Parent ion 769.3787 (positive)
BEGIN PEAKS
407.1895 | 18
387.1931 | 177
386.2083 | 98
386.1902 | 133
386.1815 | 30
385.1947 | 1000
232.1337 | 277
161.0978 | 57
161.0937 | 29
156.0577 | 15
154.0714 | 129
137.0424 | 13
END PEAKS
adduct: [2M+H]+
formula: C22H28N2O2S
fragments: 385.1947 C22H29N2O2S+; 232.1337 C14H18NO2+
rdbe: 10
smiles: CC(C)(C)c1ccc(C(=O)NCCC(=O)N2CCCC2c2cccs2)cc1
name: 4-tert-butyl-N-{3-oxo-3-[2-(thiophen-2-yl)pyrrolidin-1-yl]propyl}benzamide
instrument: Bruker timsTOF Pro 2
collision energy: stepped 20/40/60 eV
ccs: 280.6
